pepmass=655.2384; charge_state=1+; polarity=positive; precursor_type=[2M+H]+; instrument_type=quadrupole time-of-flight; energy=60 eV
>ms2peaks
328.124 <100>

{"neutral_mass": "327.1154", "formula": "C16H17N5OS", "smiles": "N#Cc1ccsc1C(=O)N1CCC(c2nnc3n2CCC3)CC1"}
